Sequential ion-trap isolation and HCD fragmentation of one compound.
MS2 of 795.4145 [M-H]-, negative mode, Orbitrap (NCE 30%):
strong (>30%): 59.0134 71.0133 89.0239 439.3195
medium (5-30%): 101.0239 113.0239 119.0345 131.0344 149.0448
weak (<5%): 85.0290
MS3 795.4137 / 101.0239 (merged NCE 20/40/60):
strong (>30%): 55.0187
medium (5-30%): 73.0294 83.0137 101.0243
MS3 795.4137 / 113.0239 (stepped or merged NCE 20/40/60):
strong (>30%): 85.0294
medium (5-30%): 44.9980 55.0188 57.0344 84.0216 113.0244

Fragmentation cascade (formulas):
C41H63O15-, minus C37H58O12 gives C4H5O3-
C41H63O15-, minus C36H58O12 gives C5H5O3-
formula: C41H64O15
class: Lipids and lipid-like molecules > Prenol lipids > Terpene glycosides
np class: Terpenoids / Triterpenoids / Oleanane triterpenoids
name: Dianchinenoside B
smiles: CC1(C)CCC2(C(=O)OC3OC(CO)C(O)C(O)C3O)C(O)CC3(C)C(=CCC4C5(C)CCC(OC6OCC(O)C(O)C6O)C(C)(C(=O)O)C5CCC43C)C2C1
main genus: Dianthus
